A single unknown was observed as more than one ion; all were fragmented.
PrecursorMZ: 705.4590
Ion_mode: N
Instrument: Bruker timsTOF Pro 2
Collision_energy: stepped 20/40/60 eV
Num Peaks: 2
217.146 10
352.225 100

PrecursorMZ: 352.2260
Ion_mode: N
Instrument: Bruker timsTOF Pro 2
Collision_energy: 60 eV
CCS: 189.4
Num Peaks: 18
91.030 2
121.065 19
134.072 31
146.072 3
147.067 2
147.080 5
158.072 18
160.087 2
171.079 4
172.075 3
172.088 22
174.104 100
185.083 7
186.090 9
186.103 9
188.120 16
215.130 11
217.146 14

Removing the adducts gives 353.2331 from 705.4590 as [2M-H]-, 353.2333 from 352.2260 as [M-H]-.
1. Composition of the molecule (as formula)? C19H27N7
2. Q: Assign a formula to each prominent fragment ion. from the [M-H]- precursor, 174.104 C10H12N3-; 172.088 C10H10N3-; 158.072 C9H8N3-; 134.072 C7H8N3-; 121.065 C6H7N3-
3. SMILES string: c1c(CN2CC(c3nc(C4CC4)n[nH]3)C(C3CC3)C2)nnn1C1CCC1
